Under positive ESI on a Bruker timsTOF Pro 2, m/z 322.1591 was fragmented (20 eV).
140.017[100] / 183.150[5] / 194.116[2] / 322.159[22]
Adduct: [M+H]+
Candidate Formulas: C16H23N3O2S (+2.3 ppm), C13H21F2N3O4 (+5.6 ppm), C18H24ClNO2 (+7.1 ppm), C11H21F2N7S (-9.0 ppm); 34 CHNOPSFCl formulas within 10 ppm
Formula: C16H23N3O2S
Fragments: 183.150 C10H19N2O+, 140.017 C6H6NOS+
Rdbe: 7
Smiles: C1CC(N2CCCCC2=O)CCN1C(=O)CCc1nccs1
